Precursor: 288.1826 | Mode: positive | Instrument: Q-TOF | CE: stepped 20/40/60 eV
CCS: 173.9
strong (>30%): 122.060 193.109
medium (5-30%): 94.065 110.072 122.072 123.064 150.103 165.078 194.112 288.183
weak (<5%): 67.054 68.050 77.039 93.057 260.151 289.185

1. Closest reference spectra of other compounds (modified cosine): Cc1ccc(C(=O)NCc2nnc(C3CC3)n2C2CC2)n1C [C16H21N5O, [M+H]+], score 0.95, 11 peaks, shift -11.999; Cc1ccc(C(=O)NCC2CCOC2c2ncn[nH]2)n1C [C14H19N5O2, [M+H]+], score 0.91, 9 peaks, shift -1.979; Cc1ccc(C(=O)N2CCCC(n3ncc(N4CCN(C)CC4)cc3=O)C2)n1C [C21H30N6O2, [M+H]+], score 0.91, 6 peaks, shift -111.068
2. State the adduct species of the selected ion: [M+H]+
3. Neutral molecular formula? C15H21N5O
4. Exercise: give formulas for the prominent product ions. 193.109 C9H13N4O+; 165.078 C7H9N4O+; 122.072 C6H8N3+; 122.060 C7H8NO+; 94.065 C6H8N+
5. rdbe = 8
6. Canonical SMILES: Cc1ccc(C(=O)NCc2nnc(C3CCC3)n2C)n1C
